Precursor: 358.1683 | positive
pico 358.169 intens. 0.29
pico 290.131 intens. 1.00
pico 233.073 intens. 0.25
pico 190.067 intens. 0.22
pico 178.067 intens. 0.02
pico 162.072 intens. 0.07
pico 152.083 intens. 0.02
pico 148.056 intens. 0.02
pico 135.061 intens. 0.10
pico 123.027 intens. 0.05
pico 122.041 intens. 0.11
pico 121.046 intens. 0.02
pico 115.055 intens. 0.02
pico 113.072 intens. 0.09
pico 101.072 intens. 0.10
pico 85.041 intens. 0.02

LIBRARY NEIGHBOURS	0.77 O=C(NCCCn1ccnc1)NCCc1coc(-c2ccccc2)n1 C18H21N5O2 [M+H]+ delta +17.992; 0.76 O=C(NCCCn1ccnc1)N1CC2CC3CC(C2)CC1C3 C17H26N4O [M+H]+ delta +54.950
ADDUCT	[M+H]+
NEUTRAL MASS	357.1601
FORMULA	C18H20FN5O2
GROUPS	urea; benzene ring; imidazole; aryl fluoride
SMILES	C(CNC(=O)NCCCn1ccnc1)c1coc(-c2ccc(F)cc2)n1
INSTRUMENT	Bruker timsTOF Pro 2
COLLISION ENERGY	20/40/60 eV combined
CCS	179.7
